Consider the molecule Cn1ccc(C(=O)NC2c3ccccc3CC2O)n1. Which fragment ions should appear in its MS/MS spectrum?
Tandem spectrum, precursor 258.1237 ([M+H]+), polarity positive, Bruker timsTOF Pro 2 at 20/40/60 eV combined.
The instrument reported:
109.0401;1.00 "C5H5N2O+" / 133.0655;0.43 "C9H9O+" / 126.0667;0.25 "C5H8N3O+" / 105.0704;0.17 "C8H9+" / 115.0548;0.07 "C9H7+" / 77.0389;0.07 "C6H5+" / 103.0547;0.07 "C8H7+" / 79.0546;0.06 "C6H7+" / 91.0546;0.03 "C7H7+"
CCS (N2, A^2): 156.4
